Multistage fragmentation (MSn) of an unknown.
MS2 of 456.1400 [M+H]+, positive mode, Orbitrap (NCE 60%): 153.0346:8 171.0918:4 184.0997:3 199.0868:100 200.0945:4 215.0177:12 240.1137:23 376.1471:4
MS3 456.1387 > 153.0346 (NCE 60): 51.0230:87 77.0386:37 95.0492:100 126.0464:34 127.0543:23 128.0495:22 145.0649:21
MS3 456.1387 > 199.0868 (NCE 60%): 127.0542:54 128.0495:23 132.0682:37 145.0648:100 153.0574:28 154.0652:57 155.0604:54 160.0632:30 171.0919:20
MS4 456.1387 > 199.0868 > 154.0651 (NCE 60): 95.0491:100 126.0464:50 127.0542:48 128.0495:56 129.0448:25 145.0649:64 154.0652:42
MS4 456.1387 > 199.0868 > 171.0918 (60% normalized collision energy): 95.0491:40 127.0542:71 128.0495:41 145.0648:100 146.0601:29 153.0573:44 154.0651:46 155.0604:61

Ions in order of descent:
C23H23FN3O4S+ -(C11H12FNO3S)-> C12H11N2O+ -(CH3NO)-> C11H8N+
C23H23FN3O4S+ -(C11H12FNO3S)-> C12H11N2O+ -(CO)-> C11H11N2+
Q: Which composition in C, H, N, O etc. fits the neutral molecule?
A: C23H22FN3O4S
Q: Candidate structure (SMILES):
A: Cc1c(C(=O)N2CCOc3ccc(-c4ccc(N)nc4)cc3C2)ccc(S(C)(=O)=O)c1F
